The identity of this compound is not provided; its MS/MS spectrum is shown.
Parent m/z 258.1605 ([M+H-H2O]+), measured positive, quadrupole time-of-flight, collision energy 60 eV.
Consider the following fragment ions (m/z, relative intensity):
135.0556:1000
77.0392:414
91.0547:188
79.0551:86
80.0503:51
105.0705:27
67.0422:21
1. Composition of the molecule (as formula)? C15H21N3O2
2. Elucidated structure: C(=O)(NCC1(C2(O)CCC2)CC1)c1n[nH]c2c1CCC2
